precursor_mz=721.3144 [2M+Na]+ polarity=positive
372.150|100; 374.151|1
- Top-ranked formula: C15H22F3N3O3
- Instrument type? Bruker timsTOF Pro 2
- Energy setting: 40 eV
- Collision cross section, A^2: 257.4
